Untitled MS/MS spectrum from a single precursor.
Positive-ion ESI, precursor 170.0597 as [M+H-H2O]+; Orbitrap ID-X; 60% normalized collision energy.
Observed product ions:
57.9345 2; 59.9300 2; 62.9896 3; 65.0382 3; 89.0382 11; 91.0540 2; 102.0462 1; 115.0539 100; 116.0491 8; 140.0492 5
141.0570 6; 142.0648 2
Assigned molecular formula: C11H9NO2
Identify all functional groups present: carboxylic acid, benzene ring, pyridine
SMILES: Cc1ccc2cccc(C(=O)O)c2n1
